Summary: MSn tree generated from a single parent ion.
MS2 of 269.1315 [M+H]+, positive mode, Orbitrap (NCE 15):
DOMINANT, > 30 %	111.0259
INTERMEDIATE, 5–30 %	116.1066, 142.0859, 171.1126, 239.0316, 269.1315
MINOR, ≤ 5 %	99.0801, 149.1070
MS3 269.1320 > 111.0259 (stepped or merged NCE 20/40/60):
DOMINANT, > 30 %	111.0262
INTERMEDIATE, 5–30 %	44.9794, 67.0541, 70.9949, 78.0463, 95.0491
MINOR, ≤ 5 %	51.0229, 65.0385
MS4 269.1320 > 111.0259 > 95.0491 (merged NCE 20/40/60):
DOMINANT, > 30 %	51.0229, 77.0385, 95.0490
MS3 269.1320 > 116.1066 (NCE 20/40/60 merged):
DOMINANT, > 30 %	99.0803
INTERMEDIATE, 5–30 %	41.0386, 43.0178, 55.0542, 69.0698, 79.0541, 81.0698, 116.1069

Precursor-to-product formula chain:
C13H21N2O2S+ -(C7H14N2O2)-> C6H7S+
C13H21N2O2S+ -(C7H7NOS)-> C6H14NO+
1. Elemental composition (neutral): C13H20N2O2S
2. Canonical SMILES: Cc1ccsc1CNC(=O)NCC1CCOCC1
